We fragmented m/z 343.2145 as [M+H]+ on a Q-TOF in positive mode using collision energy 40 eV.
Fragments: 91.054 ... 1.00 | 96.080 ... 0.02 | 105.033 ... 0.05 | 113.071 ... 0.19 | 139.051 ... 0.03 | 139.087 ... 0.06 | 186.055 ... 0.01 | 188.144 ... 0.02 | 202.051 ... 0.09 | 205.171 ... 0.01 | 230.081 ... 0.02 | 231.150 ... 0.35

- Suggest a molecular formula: C19H26N4O2
- Any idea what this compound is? 1-[(1-benzylpiperidin-4-yl)methyl]-3-(4,5-dimethyl-1,3-oxazol-2-yl)urea
- What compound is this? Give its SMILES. Cc1nc(NC(=O)NCC2CCN(Cc3ccccc3)CC2)oc1C
